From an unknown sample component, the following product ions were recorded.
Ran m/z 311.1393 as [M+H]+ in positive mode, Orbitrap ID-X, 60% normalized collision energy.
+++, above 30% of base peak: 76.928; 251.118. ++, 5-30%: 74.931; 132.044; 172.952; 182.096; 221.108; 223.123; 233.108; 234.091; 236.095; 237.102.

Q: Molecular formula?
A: C18H18N2O3
Q: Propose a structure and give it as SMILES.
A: Cc1[nH]c(C=C2C(=O)Nc3ccccc32)c(C)c1CCC(=O)O
Q: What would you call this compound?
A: Orantinib
